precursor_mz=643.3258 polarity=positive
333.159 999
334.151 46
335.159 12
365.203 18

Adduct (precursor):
[2M+Na]+
Anyone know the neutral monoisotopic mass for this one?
310.1681
What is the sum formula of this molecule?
C19H22N2O2
Degrees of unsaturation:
10
Instrument:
Bruker timsTOF Pro 2
Collision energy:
20/40/60 eV combined
Collision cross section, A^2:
266.2
